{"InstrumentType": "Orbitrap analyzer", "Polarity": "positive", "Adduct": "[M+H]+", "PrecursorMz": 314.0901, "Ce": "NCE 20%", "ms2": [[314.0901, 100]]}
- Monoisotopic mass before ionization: 313.0827
- Identify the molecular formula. C17H10F3N3
